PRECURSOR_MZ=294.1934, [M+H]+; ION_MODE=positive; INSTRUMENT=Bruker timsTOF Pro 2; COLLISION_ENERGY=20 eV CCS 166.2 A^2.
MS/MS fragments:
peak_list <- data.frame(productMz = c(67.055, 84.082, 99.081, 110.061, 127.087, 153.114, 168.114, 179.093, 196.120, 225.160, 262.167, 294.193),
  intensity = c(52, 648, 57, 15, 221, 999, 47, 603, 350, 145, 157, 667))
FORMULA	C14H23N5O2
GROUPS	methoxy, urea, piperidine
SMILES	COCC(NC(=O)N1CCCC(n2cncn2)C1)C1CC1
